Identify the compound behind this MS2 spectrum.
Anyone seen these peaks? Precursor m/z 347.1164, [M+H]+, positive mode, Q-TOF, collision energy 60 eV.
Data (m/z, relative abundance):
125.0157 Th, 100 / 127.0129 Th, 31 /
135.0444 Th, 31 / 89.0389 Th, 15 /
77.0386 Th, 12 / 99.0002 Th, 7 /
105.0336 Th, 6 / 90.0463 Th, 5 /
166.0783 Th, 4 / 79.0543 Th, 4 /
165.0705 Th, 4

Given [M+H]+, one obtains M = 347.1164 - 1.0073 = 346.1091 Da.
Mass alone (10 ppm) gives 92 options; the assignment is C18H19ClN2O3, error +2.0 ppm, RDBE 10.
Interpretation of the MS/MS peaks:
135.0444 C8H7O2+, loss of C10H13ClN2O; methylenedioxybenzyl or methoxybenzoyl
125.0157 C7H6Cl+, loss of C11H14N2O3; chlorobenzyl
105.0336 C7H5O+, loss of C11H15ClN2O2
90.0463 C7H6+, loss of C11H14ClN2O3
89.0389 C7H5+, loss of C11H15ClN2O3
79.0543 C6H7+, loss of C12H13ClN2O3
77.0386 C6H5+, loss of C12H15ClN2O3; phenyl
Which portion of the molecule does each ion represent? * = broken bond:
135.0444 *Cc1ccc2c(c1)OCO2
125.0157 *Cc1ccc(Cl)cc1
90.0463 *Cc1ccc(*)cc1
89.0389 *Cc1ccc(*)cc1
The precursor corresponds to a C18H19ClN2O3 species with structure O1COc2ccc(CNC(=O)CN(C)Cc3ccc(Cl)cc3)cc21.
